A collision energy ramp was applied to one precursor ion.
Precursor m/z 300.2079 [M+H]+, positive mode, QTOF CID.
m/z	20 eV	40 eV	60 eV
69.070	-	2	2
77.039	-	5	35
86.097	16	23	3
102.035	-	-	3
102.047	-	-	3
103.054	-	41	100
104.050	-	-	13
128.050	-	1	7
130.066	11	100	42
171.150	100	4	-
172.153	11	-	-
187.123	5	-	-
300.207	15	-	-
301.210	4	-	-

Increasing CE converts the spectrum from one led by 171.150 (C9H19N2O+) to one led by 103.054 (C8H7+).
Question: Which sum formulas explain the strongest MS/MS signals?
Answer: 171.150 C9H19N2O+; 130.066 C9H8N+; 104.050 C7H6N+; 103.054 C8H7+; 86.097 C5H12N+; 77.039 C6H5+
Question: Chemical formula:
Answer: C18H25N3O
Question: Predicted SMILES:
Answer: CCN(CC(=O)NC1CCCC1)C(C)c1ccc(C#N)cc1
Question: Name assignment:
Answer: 2-{[1-(4-cyanophenyl)ethyl](ethyl)amino}-N-cyclopentylacetamide
